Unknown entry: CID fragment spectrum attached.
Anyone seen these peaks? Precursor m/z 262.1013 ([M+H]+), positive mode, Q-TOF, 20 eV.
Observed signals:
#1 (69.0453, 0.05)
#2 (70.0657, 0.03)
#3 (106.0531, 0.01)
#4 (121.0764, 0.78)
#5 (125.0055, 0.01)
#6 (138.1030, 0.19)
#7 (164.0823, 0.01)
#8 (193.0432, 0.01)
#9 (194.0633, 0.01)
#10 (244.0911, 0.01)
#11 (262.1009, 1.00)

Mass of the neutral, [M+H]+ basis: 262.1013 - 1.0073 = 261.0940 Da
Elemental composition C13H15N3OS (+1.7 ppm, RDBE 8), picked from 23 formulas within 10 ppm.
Subformula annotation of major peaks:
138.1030 C7H12N3+, loss of C6H4OS
121.0764 C7H9N2+, loss of C6H7NOS
69.0453 C3H5N2+, loss of C10H11NOS
Match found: C13H15N3OS / O=C(Cc1cccs1)N1CCCC1c1ncc[nH]1
